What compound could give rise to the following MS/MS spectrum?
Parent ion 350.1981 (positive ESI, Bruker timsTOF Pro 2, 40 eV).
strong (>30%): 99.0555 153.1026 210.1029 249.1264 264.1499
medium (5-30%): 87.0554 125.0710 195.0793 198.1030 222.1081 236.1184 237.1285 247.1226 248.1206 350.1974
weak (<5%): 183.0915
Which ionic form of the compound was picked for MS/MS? [M+H]+
Which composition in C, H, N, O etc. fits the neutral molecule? C20H23N5O
State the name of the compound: 6,8-dimethyl-4-[3-(2-oxoimidazolidin-1-yl)piperidin-1-yl]quinoline-3-carbonitrile
SMILES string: c1c(C)cc2c(N3CCCC(N4CCNC4=O)C3)c(C#N)cnc2c1C
